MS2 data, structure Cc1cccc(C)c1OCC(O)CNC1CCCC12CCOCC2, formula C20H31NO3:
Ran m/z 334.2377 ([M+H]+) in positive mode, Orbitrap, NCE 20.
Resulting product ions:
{"mzs": [74.0599, 95.0854, 121.1011, 139.1117, 161.0961, 196.1331, 334.2374],
 "intensities": [3, 8, 2, 3, 2, 25, 100],
 "ann": ["C3H8NO+", "C7H11+", "C9H13+", "C9H15O+", "C11H13O+", "C11H18NO2+", "C20H32NO3+"]}
